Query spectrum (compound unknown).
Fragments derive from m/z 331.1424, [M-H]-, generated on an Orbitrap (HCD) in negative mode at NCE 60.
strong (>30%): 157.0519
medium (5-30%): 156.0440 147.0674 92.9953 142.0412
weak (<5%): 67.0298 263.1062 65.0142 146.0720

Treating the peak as [M-H]- leaves a neutral of 331.1424 + 1.0073 = 332.1497 Da.
Q: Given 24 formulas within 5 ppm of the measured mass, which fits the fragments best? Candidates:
C17H16N8 -0.3 ppm, 96%
C16H20N4O4 +3.7 ppm, 93%
C14H17FN8O -3.8 ppm, 96%
C16H20F4N2O -4.5 ppm, 93%
Parsimony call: C17H16N8 (-0.3 ppm, RDBE 14) beats C14H17FN8O, which covers the fragments equally but needs more heteroatom kinds.
Fragment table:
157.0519 C8H5N4-, loss of C9H10N4
156.0440 C8H4N4-, loss of C9H11N4
67.0298 C3H3N2-, loss of C14H12N6
65.0142 C3HN2-, loss of C14H14N6
Candidate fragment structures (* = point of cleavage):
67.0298 *c1cc(*)[nH]n1
65.0142 *c1cc(*)[nH]n1
Class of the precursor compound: Organoheterocyclic compounds / Benzimidazoles
Match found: C17H16N8 / c1cc(Nc2cc(C3CC3)[nH]n2)nc(Nc2ccc3nc[nH]c3c2)n1
